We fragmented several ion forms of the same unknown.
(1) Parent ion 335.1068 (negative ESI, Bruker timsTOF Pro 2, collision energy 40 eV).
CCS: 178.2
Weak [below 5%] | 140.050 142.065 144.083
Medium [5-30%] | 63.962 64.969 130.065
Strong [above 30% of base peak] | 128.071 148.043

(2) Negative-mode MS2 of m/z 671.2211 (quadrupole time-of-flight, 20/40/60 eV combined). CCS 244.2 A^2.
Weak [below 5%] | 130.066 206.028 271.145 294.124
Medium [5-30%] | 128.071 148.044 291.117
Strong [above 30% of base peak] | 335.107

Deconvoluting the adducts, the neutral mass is 336.1141 from 335.1068 as [M-H]-; 336.1142 from 671.2211 as [2M-H]-.
1. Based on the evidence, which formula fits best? C16H20N2O4S
2. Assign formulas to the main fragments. from the [M-H]- precursor, 148.043 C5H10NO2S-; 130.065 C9H8N-; 128.071 C6H10NO2-; 64.969 HO2S-; 63.962 O2S-
3. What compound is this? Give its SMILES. c1c(C#N)cc(C)c(CS(=O)(=O)N2CCCC(C(=O)O)C2)c1C
